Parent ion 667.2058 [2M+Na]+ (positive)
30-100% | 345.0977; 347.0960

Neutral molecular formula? C16H19ClN2O3. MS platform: Bruker timsTOF Pro 2. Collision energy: stepped 20/40/60 eV. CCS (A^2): 247.2.
